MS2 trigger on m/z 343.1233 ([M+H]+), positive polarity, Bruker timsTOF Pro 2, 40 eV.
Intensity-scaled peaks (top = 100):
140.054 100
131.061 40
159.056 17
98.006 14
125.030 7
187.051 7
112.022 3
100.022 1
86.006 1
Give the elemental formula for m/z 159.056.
C9H7N2O+
Loss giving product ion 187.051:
C7H12N2S
Top-ranked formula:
C17H18N4O2S
In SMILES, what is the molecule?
CCC(C)(NC(=O)Cn1c(=O)cnc2ccccc21)c1nccs1
